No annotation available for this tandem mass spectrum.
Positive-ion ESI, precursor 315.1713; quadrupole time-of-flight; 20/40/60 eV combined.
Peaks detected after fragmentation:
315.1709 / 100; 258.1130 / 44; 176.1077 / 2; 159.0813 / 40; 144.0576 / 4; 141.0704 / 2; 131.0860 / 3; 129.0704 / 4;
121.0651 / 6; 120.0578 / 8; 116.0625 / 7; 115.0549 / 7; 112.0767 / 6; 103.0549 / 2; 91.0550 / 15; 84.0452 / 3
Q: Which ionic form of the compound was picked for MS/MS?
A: [M+H]+
Q: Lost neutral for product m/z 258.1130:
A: C3H7N
Q: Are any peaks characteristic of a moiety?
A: 91.0550 = benzyl/tropylium
Q: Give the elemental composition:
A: C18H22N2O3
Q: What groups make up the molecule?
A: amide, lactam, benzene ring, alkyne
Q: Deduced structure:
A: C#CCOc1ccc(CCNC(=O)C2CC(=O)N(CC)C2)cc1
